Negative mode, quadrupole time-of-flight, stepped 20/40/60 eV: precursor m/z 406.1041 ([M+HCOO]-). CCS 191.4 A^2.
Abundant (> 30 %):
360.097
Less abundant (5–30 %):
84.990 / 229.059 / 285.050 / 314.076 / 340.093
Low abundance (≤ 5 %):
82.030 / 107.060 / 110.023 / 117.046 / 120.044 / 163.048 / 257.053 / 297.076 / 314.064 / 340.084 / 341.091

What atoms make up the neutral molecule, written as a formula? C15H15F4N3O3. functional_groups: lactam; urea; benzene ring; trifluoromethyl. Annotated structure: O=C(NC1CCN(c2cccc(OC(F)(F)F)c2)C1=O)N1CC(F)C1.
